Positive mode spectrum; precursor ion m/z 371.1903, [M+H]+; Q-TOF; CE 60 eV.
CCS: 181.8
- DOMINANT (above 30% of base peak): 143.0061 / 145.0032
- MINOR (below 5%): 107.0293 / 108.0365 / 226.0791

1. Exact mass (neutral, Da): 370.1823
2. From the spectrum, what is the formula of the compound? C19H28ClFN2O2
3. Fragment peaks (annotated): 143.0061 C7H5ClF+
4. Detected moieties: alcohol; secondary amine; tertiary amine; benzene ring; piperidine; aryl fluoride; aryl chloride
5. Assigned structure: OCC1(CNC2CCN(Cc3c(F)cccc3Cl)CC2)CCOCC1
